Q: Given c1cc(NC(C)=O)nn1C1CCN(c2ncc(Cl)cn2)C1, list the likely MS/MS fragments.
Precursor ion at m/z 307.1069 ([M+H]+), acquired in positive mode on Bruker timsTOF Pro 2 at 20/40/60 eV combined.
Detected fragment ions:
mz,intensity,formula
78.034,13,C5H4N+
108.056,8,C5H6N3+
112.991,29,C4H2ClN2+
119.061,5,C7H7N2+
140.002,10,C5H3ClN3+
142.017,8,C5H5ClN3+
167.025,17,
180.033,12,C8H7ClN3+
182.049,100,C8H9ClN3+
265.096,5,C11H14ClN6+
289.096,12,C13H14ClN6+
307.107,66,C13H16ClN6O+
CCS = 162.9
